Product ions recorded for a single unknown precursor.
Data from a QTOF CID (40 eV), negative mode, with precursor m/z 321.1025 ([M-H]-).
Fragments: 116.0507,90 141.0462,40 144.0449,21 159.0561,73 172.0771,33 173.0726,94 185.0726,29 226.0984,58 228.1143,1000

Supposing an [M-H]- ion, M works out to 321.1025 + 1.0073 = 322.1098 Da.
Even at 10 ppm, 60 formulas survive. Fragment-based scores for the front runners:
C14H18N4O3S -0.6 ppm, 100%
C14H16ClFN6 -3.5 ppm, 100%
C16H19ClN2O3 +4.2 ppm, 100%
C14H18N4O3S or C14H16ClFN6? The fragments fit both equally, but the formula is C14H18N4O3S (-0.6 ppm, RDBE 8).
The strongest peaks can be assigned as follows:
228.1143 C13H14N3O-, loss of CH3NO2S
226.0984 C13H12N3O-, loss of CH5NO2S
173.0726 C10H9N2O-, loss of C4H8N2O2S
172.0771 C11H10NO-, loss of C3H7N3O2S
159.0561 C9H7N2O-, loss of C5H10N2O2S
141.0462 C9H5N2-, loss of C5H12N2O3S
116.0507 C8H6N-, loss of C6H11N3O3S
Which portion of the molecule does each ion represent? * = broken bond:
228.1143 *N1CCN(C(=O)c2cccc3cc[nH]c23)CC1
226.0984 *N1CCN(C(=O)c2cccc3cc[nH]c23)CC1
159.0561 *N(*)C(=O)c1cccc2cc[nH]c12
116.0507 *c1cccc2cc[nH]c12
The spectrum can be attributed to 4-(1H-indole-7-carbonyl)-N-methylpiperazine-1-sulfonamide, C14H18N4O3S, CNS(=O)(=O)N1CCN(C(=O)c2cccc3cc[nH]c23)CC1.
